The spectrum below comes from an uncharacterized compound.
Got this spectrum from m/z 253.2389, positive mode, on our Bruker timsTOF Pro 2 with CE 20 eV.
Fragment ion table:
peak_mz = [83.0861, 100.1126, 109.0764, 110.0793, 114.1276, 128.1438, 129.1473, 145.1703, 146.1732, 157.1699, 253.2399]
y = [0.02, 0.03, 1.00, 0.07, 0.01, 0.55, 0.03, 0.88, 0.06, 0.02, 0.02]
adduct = [M+H]+
formula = C14H28N4
name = (1-{[(3,5-dimethyl-1H-pyrazol-4-yl)methyl]amino}-4-methylpentan-2-yl)dimethylamine
smiles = C(C)(C)CC(CNCc1c(C)n[nH]c1C)N(C)C
